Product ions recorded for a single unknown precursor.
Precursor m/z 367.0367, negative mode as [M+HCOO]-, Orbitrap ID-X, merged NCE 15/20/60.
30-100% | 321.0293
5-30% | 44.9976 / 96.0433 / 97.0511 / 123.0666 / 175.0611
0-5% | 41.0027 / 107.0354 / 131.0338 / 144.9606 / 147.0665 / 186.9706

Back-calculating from [M+HCOO]-, 367.0367 - 44.9982 yields a neutral mass of 322.0385 Da.
The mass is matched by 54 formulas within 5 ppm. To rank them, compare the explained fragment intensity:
C13H12ClN4O2P -0.4 ppm, 100%
C9H11FN4O6S +0.5 ppm, 100%
C8H9F2N6O4P -1.9 ppm, 100%
C9H9ClF2N6O3 -2.4 ppm, 100%
C14H12Cl2N4O -1.0 ppm, 99%
Coverage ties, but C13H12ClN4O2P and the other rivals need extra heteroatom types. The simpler C14H12Cl2N4O is right (-1.0 ppm; RDBE 10).
Here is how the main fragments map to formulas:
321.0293 C14H11Cl2N4O-, loss of formic acid from the adduct (CH2O2)
175.0611 C8H7N4O-, loss of C7H6Cl2O2
147.0665 C7H7N4-, loss of C8H6Cl2O3
97.0511 C3H5N4-, loss of C12H8Cl2O3
96.0433 C3H4N4-, loss of C12H9Cl2O3
Which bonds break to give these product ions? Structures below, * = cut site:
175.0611 *c1ccc(CNc2n[nH]c(C)n2)o1
97.0511 *Nc1n[nH]c(C)n1
96.0433 *Nc1n[nH]c(C)n1
All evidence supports C14H12Cl2N4O with the connectivity Cc1nc(NCc2ccc(-c3cc(Cl)cc(Cl)c3)o2)n[nH]1.
